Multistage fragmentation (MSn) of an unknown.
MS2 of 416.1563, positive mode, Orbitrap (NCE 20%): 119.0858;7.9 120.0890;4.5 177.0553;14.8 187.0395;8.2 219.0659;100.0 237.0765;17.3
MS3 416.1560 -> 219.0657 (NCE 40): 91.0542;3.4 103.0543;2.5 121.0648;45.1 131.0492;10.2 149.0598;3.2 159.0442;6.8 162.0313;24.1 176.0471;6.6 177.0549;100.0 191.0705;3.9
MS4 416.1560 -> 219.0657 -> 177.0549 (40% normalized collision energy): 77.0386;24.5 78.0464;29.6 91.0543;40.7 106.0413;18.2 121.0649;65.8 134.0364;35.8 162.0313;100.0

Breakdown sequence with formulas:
C18H26NO10+ -(C6H15NO6)-> C12H11O4+ -(C2H2O)-> C10H9O3+
What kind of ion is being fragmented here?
[M+NH4]+
Formula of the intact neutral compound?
C18H22O10
Structure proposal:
COc1c(OC2OC(CO)C(O)C(O)C2O)c(CCC(=O)O)cc2ccoc12
Compound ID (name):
Cnidioside B
